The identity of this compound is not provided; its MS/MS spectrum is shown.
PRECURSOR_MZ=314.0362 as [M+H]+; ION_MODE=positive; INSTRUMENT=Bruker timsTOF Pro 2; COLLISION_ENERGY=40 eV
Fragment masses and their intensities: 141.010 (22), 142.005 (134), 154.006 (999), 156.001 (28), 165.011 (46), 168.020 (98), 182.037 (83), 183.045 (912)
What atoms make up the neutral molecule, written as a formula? C12H12ClN3O3S. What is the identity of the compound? 8-chloro-4-(1H-imidazole-4-sulfonyl)-2-methyl-3,4-dihydro-2H-1,4-benzoxazine. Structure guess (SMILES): c12c(Cl)cccc1N(S(=O)(=O)c1c[nH]cn1)CC(C)O2.
